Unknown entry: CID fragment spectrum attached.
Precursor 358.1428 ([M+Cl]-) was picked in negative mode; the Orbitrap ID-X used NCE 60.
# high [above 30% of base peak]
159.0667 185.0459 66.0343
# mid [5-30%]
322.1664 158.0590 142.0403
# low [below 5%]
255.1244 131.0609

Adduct [M+Cl]- -> M = 358.1428 - 34.9694 = 323.1734 Da
A 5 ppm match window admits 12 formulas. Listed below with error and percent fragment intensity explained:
C13H21F4N5 +0.3 ppm, 49%
C18H29NS2 -2.3 ppm, 52%
C18H21N5O -3.7 ppm, 100%
C10H23ClFN9 -4.6 ppm, 53%
Best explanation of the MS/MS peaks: C18H21N5O (-3.7 ppm, RDBE 11).
Observed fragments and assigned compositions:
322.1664 C18H20N5O-, loss of hydrogen chloride (ClH)
185.0459 C9H5N4O-, loss of C9H16ClN
159.0667 C8H7N4-, loss of C10H14ClNO
158.0590 C8H6N4-, loss of C10H15ClNO
66.0343 C4H4N-, loss of C14H17ClN4O
Likely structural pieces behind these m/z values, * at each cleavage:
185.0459 *C(=O)Nc1cccc(-c2ncn[nH]2)c1
159.0667 *Nc1cccc(-c2ncn[nH]2)c1
158.0590 *Nc1cccc(-c2ncn[nH]2)c1
66.0343 *n1cccc1
Pretty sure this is CC(C)CC(C(=O)Nc1cccc(-c2ncn[nH]2)c1)n1cccc1 - formula checks out as C18H21N5O.
